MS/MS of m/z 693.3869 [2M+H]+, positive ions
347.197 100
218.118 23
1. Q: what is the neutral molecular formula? C19H26N2O4
2. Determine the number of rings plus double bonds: 8
3. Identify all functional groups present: lactone; amide; benzene ring
4. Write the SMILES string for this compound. CC(C)(C)c1ccc(C(=O)NCC(=O)NC2C(=O)OCC2(C)C)cc1
5. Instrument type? Bruker timsTOF Pro 2
6. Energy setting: 20 eV
7. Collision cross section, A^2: 268.5
